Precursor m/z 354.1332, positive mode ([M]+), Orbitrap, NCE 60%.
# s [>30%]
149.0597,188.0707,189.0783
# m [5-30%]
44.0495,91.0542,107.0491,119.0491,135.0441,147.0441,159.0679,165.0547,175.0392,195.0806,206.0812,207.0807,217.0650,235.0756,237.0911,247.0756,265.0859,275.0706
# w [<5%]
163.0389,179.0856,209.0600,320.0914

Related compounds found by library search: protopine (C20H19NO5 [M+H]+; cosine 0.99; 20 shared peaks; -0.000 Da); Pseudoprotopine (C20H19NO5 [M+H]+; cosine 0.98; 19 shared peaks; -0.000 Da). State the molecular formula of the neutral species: C20H20NO5+. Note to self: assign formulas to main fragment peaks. 189.0783 C11H11NO2+; 188.0707 C11H10NO2+; 149.0597 C9H9O2+. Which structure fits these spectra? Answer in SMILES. C[N+]12CCc3cc4c(cc3C1(O)Cc1ccc3c(c1C2)OCO3)OCO4. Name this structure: Hydroprotopine.
